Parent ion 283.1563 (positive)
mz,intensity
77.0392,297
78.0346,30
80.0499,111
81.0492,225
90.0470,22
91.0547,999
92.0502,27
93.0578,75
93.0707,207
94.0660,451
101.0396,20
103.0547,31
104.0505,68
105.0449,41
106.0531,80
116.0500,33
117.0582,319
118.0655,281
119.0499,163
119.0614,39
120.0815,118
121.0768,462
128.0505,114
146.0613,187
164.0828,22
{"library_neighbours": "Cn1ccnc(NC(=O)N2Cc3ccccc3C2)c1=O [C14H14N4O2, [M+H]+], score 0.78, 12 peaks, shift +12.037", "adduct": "[M+H]+", "neutral_mass": "282.1481", "candidate_formulas": "C16H18N4O (+3.4 ppm), C12H23FO6 (+4.1 ppm), C10H20F2N4O3 (-4.7 ppm), C8H22N6O3S (+5.7 ppm), C12H24ClFN2O2 (-7.1 ppm); 20 CHNOPSFCl formulas within 10 ppm", "formula": "C16H18N4O", "fragments": "146.0613 C9H8NO+; 121.0768 C7H9N2+; 118.0655 C8H8N+; 117.0582 C8H7N+; 94.0660 C6H8N+; 93.0707 C7H9+; 91.0547 C7H7+; 77.0392 C6H5+", "diagnostic_ions": "91.0547 = benzyl/tropylium; 77.0392 = phenyl", "groups": "urea, benzene ring, pyrazole", "smiles": "C1c2ccccc2CN1C(=O)NC1CCc2[nH]ncc2C1", "instrument": "Bruker timsTOF Pro 2", "collision_energy": "60 eV"}
